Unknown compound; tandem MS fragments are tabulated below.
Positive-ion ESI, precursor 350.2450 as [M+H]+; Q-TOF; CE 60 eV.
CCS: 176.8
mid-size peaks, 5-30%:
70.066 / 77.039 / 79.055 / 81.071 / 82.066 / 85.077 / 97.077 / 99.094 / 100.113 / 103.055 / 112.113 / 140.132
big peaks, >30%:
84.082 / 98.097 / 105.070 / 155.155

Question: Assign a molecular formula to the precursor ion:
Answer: C19H32N3O3+
Question: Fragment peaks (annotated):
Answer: 155.155 C9H19N2+; 105.070 C8H9+; 98.097 C6H12N+; 84.082 C5H10N+; 79.055 C6H7+
Question: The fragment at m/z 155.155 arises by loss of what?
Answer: C10H13NO3
Question: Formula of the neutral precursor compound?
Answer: C19H31N3O3
Question: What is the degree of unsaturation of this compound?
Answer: 6
Question: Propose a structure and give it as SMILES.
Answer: COCc1cccc(CNC(=O)N2CCN(CC(C)(C)O)C(C)C2)c1
Question: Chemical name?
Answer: 4-(2-hydroxy-2-methylpropyl)-N-{[3-(methoxymethyl)phenyl]methyl}-3-methylpiperazine-1-carboxamide
